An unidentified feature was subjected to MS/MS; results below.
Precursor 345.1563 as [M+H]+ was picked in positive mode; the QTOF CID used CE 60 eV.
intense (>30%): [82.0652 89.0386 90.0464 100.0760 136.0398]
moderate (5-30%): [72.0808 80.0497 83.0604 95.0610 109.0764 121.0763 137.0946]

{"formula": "C17H20N4O4", "smiles": "c1nn(C)cc1C1(C)CN(C(=O)Cc2cccc([N+](=O)[O-])c2)CCO1", "name": "1-[2-methyl-2-(1-methyl-1H-pyrazol-4-yl)morpholin-4-yl]-2-(3-nitrophenyl)ethan-1-one"}
